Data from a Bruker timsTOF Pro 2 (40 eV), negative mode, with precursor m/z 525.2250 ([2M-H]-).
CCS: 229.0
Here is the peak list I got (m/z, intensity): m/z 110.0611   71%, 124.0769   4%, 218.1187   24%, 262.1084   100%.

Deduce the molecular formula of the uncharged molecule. C14H17NO4. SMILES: Cc1oc(CNC(=O)CC2C=CCC2)cc1C(=O)O.
